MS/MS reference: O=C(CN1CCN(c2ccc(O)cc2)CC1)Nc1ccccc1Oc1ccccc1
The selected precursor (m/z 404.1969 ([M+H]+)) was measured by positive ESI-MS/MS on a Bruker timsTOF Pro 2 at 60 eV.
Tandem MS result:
strong (>30%): 70.0654 [C4H8N+] 120.0447 [C7H6NO+] 148.0761 [C9H10NO+] 176.0949 [C10H12N2O+]
medium (5-30%): 93.0337 [C6H5O+] 191.1183 [C11H15N2O+]
weak (<5%): 97.0767 [C5H9N2+] 107.0494 [C7H7O+] 109.0521 [C6H7NO+] 133.0526 [C8H7NO+] 134.0603 [C8H8NO+] 136.0763 [C8H10NO+] 161.0714 [C9H9N2O+] 163.0874 [C9H11N2O+] 175.0868 [C10H11N2O+] 190.1101 [C11H14N2O+]
